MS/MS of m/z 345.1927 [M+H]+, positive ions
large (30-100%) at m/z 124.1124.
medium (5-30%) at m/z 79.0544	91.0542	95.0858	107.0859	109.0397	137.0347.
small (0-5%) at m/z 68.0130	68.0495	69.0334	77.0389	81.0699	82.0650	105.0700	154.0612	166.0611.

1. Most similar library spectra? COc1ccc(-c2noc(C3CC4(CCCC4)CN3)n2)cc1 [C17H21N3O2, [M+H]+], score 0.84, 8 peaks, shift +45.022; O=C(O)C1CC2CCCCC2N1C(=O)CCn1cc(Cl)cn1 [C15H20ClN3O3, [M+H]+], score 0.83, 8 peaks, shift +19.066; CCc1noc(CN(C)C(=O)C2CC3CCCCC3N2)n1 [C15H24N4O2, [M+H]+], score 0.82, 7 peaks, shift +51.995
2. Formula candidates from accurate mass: C18H24N4O3 (+1.7 ppm), C12H25N8O2P (+4.7 ppm), C13H24F4N4O2 (+5.5 ppm), C13H30F2N4S2 (-7.5 ppm); 43 CHNOPSFCl formulas within 10 ppm
3. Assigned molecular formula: C18H24N4O3
4. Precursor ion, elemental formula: C18H25N4O3+
5. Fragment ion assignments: 124.1124 C8H14N+, 95.0858 C7H11+, 79.0544 C6H7+
6. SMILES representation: Cc1nc(C(=O)NCC2CC3CCC(C2)N3C(=O)C2CC2)cc(=O)[nH]1
7. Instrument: Bruker timsTOF Pro 2
8. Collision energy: 60 eV
9. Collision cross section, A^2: 185.4
